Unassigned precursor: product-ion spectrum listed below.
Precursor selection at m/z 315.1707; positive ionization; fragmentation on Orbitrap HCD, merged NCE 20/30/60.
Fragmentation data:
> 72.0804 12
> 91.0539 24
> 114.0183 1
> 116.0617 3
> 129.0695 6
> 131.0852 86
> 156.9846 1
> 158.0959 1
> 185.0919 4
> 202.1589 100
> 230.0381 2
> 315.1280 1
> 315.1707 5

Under [M+H]+, neutral M equals 315.1707 - 1.0073 = 314.1634 Da.
Only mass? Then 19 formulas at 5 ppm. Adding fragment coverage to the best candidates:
C18H22N2O3 +1.2 ppm, 99%
C16H24F2N2S +1.9 ppm, 99%
C12H23N6O2P +4.5 ppm, 97%
Rather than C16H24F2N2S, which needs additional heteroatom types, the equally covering C18H22N2O3 is selected (+1.2 ppm, RDBE 9).
Diagnostic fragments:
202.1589 C14H20N+, loss of C4H3NO3
131.0852 C10H11+, loss of C8H12N2O3
129.0695 C10H9+, loss of C8H14N2O3
91.0539 C7H7+, loss of C11H16N2O3; benzyl/tropylium
72.0804 C4H10N+, loss of C14H13NO3
Possible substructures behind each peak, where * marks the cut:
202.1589 *CN(CCC)C1CCc2ccccc2C1
131.0852 *C1CCc2ccccc2C1
129.0695 *C1CCc2ccccc2C1
72.0804 *CN(*)CCC
Taken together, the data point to CCCN(Cc1nc(C(=O)O)co1)C1CCc2ccccc2C1 (C18H22N2O3).
